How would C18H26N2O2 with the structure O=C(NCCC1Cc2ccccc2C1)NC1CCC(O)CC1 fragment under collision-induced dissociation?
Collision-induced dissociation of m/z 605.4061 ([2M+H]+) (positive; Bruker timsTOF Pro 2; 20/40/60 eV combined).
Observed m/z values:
303.2082 | 100 C18H27N2O2+
145.1022 | 11 C11H13+
205.1347 | 4 C12H17N2O+
162.1287 | 3 C11H16N+
CCS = 257.7
